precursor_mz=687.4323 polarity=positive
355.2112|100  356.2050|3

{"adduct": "[2M+Na]+", "formula": "C18H28N4O2", "instrument": "Bruker timsTOF Pro 2", "collision_energy": "20 eV", "ccs": "262.8"}
